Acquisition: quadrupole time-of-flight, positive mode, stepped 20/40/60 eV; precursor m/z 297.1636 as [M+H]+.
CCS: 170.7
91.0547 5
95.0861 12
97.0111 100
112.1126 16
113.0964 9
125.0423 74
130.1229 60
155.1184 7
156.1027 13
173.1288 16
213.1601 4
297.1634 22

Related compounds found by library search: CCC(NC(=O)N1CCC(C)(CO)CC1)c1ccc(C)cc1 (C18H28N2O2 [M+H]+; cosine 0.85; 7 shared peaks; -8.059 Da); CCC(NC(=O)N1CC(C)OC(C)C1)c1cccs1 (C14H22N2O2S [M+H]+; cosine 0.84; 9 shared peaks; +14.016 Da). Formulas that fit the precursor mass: C15H21F5 (-0.1 ppm), C15H24N2O2S (+1.6 ppm), C12H25FN2O3S (-2.3 ppm), C12H22F2N2O4 (+5.3 ppm), C12H23ClF2N4 (-5.4 ppm); 24 CHNOPSFCl formulas within 10 ppm. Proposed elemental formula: C15H24N2O2S. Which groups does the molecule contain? alcohol; urea; pyrrolidine; thiophene. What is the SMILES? CCC(NC(=O)N1CCCC1(CC)CO)c1cccs1. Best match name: 2-ethyl-2-(hydroxymethyl)-N-[1-(thiophen-2-yl)propyl]pyrrolidine-1-carboxamide.
